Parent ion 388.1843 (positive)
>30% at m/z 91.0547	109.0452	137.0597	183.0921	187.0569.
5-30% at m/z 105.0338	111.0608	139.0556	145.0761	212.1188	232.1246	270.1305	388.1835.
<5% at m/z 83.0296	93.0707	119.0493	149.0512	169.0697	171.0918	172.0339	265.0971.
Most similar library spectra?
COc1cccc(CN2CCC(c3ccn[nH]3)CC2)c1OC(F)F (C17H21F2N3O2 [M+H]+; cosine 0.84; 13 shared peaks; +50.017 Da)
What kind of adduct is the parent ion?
[M+H]+
Q: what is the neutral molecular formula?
C21H23F2N3O2
Do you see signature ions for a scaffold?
91.0547 = benzyl/tropylium
Structure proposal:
C(c1cccc(OC)c1OC(F)F)N1CCC(c2c[nH]c3ncccc23)CC1
Instrument:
Bruker timsTOF Pro 2
CE:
40 eV
CCS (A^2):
192.4
